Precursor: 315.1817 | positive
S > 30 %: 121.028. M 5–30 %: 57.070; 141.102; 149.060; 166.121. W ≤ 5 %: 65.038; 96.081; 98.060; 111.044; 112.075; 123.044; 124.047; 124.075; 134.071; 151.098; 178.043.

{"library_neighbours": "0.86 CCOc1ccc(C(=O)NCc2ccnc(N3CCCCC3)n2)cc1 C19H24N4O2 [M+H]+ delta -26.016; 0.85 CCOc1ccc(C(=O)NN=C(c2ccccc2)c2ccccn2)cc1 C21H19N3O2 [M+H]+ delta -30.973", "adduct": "[M+H]+", "neutral_mass": "314.1743", "formula": "C17H22N4O2", "smiles": "CCOc1ccc(C(=O)NCc2cc(C)nc(N(C)C)n2)cc1", "instrument": "Orbitrap ID-X", "collision_energy": "NCE 60%"}
